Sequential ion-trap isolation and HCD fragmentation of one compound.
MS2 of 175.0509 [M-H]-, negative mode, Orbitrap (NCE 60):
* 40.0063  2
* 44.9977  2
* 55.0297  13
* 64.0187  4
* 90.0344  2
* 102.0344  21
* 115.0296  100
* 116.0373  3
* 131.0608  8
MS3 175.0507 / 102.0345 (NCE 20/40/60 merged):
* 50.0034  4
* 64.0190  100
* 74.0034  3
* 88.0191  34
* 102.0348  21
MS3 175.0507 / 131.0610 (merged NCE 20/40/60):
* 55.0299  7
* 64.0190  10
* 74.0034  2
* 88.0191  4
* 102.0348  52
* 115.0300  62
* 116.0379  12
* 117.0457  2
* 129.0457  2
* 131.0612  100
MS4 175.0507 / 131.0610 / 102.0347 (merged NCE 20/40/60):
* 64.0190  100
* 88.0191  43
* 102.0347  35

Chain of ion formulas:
C9H7N2O2-, minus C2H3NO2 gives C7H4N-
C9H7N2O2-, minus CO2 gives C8H7N2-, minus CH3N gives C7H4N-
Question: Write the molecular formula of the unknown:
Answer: C9H8N2O2
Question: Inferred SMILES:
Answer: Cn1nc2ccccc2c1C(=O)O
